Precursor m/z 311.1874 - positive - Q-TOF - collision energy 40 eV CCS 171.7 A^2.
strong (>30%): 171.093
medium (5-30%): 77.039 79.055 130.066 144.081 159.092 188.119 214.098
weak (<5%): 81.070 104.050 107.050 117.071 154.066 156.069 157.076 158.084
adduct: [M+H]+
neutral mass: 310.1794
precursor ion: C18H23N4O+
fragments: 214.098 C12H12N3O+; 171.093 C11H11N2+; 79.055 C6H7+
diagnostic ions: 77.039 = phenyl
formula: C18H22N4O
rdbe: 10
groups: amide, primary amine, benzene ring, pyrazole
smiles: NC1CC(C(=O)NCCc2ccnn2-c2ccccc2)C2CC12
